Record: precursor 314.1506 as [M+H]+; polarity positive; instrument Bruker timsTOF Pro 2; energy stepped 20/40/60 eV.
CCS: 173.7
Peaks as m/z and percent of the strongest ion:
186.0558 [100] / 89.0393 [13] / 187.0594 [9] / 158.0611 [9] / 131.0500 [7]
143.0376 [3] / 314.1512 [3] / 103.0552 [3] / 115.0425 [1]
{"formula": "C17H19N3O3", "name": "(3S,4S)-4-methyl-1-(2-methyl-1-oxo-1,2-dihydroisoquinoline-4-carbonyl)pyrrolidine-3-carboxamide", "smiles": "CC1CN(C(=O)c2cn(C)c(=O)c3ccccc23)CC1C(N)=O"}
